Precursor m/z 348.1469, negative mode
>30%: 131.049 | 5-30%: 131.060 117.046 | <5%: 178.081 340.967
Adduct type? [M-H]-. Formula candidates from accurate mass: C19H19N5O2 (+0.9 ppm), C13H25Cl2N7 (-1.9 ppm), C17H18F3N5 (+7.9 ppm); 54 CHNOPSFCl formulas within 10 ppm. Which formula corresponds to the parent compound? C19H19N5O2. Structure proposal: Cc1cccc(C(=O)NC(C)C(=O)Nc2ccc(-c3nnc[nH]3)cc2)c1. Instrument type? Bruker timsTOF Pro 2. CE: 60 eV. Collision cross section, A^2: 202.0.
